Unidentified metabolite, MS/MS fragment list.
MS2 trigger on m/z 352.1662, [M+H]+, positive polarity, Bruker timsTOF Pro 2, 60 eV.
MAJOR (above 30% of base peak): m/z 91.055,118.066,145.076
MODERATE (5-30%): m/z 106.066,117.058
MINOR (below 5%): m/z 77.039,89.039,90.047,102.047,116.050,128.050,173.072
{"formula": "C20H21N3O3", "groups": "carboxylic acid, amide, benzene ring, pyrazole", "smiles": "CC(Cc1ccc(NC(=O)Cc2nn(C)c3ccccc23)cc1)C(=O)O"}
